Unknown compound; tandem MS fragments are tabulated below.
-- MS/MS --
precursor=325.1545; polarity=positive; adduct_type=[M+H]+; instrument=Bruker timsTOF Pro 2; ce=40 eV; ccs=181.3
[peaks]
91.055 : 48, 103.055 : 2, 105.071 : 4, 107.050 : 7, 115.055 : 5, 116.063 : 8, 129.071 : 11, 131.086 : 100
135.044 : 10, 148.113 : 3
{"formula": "C19H20N2O3", "smiles": "O=C(NCc1ccc(C(=O)O)cc1)NCC1CC1c1ccccc1"}
